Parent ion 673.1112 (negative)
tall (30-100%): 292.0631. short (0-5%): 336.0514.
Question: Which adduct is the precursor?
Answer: [2M-H]-
Question: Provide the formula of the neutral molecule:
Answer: C13H14F3NO4S
Question: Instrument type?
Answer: Bruker timsTOF Pro 2
Question: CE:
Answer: 40 eV
Question: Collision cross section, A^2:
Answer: 232.1
